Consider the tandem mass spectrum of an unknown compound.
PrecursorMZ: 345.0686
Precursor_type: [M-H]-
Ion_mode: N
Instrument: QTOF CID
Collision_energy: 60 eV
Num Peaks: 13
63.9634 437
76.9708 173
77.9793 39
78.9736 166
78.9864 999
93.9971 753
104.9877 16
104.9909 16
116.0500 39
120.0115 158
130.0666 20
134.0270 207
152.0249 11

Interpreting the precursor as [M-H]- gives M = 345.0686 + 1.0073, i.e. 346.0759 Da.
Accurate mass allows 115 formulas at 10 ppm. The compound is C14H19ClN2O4S (+1.4 ppm, 6 rings plus double bonds).
Candidate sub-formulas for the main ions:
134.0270 C4H8NO2S-, loss of C10H10ClNO2
93.9971 CH4NO2S-, loss of C13H14ClNO2
78.9864 CH3O2S-, loss of C13H15ClN2O2
76.9708 CHO2S-, loss of C13H17ClN2O2
63.9634 O2S-, loss of C14H18ClN2O2
These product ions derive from CC1CN(Cc2c(Cl)cccc2C(=O)O)CCN1S(C)(=O)=O, molecular formula C14H19ClN2O4S.
